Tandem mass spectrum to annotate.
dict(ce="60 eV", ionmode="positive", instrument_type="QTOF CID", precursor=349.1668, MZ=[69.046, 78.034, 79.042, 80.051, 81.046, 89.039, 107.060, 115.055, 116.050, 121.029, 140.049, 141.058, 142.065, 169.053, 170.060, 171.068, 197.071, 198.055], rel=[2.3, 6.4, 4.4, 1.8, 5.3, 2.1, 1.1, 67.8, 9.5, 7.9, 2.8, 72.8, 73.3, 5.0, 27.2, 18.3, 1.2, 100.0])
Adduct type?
[M+H]+
Determine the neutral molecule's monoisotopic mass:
348.1586
What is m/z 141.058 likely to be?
C10H7N+
Precursor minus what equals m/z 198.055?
C8H13N3
Which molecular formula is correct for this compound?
C20H20N4O2
What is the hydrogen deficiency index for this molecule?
13
Notes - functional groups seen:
amide; benzene ring; pyridine; piperidine; pyrazole
Compound:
3-{4-[2-(1H-pyrazol-4-yl)piperidine-1-carbonyl]phenoxy}pyridine
Output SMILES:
C1(c2cn[nH]c2)CCCCN1C(=O)c1ccc(Oc2cccnc2)cc1
